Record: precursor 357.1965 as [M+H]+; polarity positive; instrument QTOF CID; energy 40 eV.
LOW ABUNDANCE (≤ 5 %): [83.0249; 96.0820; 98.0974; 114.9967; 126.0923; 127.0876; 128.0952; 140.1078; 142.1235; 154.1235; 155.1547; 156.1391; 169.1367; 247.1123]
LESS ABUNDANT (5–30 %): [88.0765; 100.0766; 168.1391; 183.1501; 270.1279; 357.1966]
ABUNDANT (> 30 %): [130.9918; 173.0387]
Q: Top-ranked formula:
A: C16H28N4O3S
Q: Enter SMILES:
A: CCC1CN(S(=O)(=O)c2cnn(C(C)C)c2)CC1N1CCOCC1
Q: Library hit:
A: 4-(4-ethyl-1-{[1-(propan-2-yl)-1H-pyrazol-4-yl]sulfonyl}pyrrolidin-3-yl)morpholine
